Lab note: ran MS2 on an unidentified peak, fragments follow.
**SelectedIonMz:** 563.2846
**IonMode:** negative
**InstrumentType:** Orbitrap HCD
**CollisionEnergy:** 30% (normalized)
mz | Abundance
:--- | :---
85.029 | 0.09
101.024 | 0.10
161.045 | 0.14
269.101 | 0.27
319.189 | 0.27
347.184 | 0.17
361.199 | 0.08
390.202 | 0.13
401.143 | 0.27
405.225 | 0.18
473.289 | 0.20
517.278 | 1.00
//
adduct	[M+HCOO]-
formula	C29H42O8
class	Lipids and lipid-like molecules > Prenol lipids > Triterpenoids
smiles	CC1OC(=O)C(C)C1CC(=O)C(C)(O)C1CCC2(O)C3=CC(=O)C4CC(O)C(O)CC4(C)C3CCC12C
main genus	Ajuga
